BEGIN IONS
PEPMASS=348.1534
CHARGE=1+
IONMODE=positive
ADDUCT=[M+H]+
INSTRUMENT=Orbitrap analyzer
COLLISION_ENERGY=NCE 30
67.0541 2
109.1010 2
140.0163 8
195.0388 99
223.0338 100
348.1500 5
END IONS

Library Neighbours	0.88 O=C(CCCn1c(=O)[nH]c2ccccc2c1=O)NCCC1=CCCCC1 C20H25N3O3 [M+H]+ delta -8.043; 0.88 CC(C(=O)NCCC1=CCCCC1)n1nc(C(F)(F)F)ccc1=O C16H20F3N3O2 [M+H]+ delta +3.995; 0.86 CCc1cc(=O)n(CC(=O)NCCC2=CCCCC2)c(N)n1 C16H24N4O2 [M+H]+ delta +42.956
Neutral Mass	347.1468
Candidate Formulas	C8H20F3N9OS (-0.7 ppm), C15H20F3N3O3 (+1.3 ppm), C10H18FN9O4 (-1.3 ppm), C18H22FN3OS (-1.8 ppm), C19H23FNO2P (+3.1 ppm); 29 CHNOPSFCl formulas within 5 ppm
Formula	C18H22FN3OS
Smiles	CN(CC(=O)NCCC1=CCCCC1)c1nc2c(F)cccc2s1
